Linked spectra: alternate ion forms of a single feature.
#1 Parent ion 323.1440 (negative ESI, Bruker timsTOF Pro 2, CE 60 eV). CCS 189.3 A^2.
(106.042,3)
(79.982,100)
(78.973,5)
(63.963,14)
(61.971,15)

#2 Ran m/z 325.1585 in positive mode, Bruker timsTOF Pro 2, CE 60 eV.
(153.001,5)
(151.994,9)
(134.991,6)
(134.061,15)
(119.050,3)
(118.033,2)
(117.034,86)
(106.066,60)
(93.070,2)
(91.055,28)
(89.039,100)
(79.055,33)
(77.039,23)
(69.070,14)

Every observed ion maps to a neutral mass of 324.1513 from 323.1440 as [M-H]-, 324.1512 from 325.1585 as [M+H]+.
Formula: C16H24N2O3S
Fragments: from the [M-H]- precursor, 79.982 H2NO2S-, 78.973 HNO2S-, 63.963 O2S-, 61.971 NOS-
Smiles: Cc1ccc(S(N)(=O)=O)c(C(=O)NC2CCC(C)(C)CC2)c1
